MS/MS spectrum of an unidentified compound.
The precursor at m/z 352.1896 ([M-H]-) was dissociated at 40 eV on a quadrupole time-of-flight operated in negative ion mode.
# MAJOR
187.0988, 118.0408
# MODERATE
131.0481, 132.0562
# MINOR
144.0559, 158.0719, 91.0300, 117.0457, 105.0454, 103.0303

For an [M-H]- ion, the uncharged species has mass 352.1896 + 1.0073 = 353.1969 Da.
Mass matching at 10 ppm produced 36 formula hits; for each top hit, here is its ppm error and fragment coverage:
C18H23N7O +1.3 ppm, 100%
C15H24FN7O2 -1.9 ppm, 100%
C16H28N5O2P -3.4 ppm, 100%
C17H28ClN5O -3.9 ppm, 100%
C17H27N3O5 +5.1 ppm, 100%
Explained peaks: C18H23N7O ties C17H27N3O5. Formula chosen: C18H23N7O (+1.3 ppm, RDBE 11).
Which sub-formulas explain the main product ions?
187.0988 C10H11N4-, loss of C8H11N3O
144.0559 C8H6N3-, loss of C10H16N4O
132.0562 C7H6N3-, loss of C11H16N4O
118.0408 C6H4N3-, loss of C12H18N4O
Final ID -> CC(C)Cn1cc(NC(=O)N2CCN(c3ccc(C#N)cn3)CC2)cn1 | C18H23N7O
